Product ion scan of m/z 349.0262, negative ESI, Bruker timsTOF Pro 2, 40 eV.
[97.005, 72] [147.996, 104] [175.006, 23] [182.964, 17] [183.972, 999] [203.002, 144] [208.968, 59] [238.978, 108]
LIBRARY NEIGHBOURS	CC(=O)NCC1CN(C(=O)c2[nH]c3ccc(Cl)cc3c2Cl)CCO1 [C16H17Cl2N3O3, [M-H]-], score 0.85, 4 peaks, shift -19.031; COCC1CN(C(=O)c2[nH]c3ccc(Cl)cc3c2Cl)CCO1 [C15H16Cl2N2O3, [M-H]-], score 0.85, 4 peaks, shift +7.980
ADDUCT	[M-H]-
CANDIDATE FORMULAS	C16H9F3N2O2S (-0.6 ppm), C15H12Cl2N4O2 (-0.7 ppm), C18H10ClF3O2 (+3.8 ppm), C14H11N2O7P (+8.8 ppm), C13H13ClF2N2O3S (+8.9 ppm); 140 CHNOPSFCl formulas within 10 ppm
FORMULA	C15H12Cl2N4O2
FRAGMENTS	238.978 C10H5Cl2N2O-, 208.968 C9H3Cl2N2-, 203.002 C10H4ClN2O-, 183.972 C8H4Cl2N-, 147.996 C8H3ClN-
SMILES	O=C(NCc1nc(C2CC2)no1)c1[nH]c2ccc(Cl)cc2c1Cl
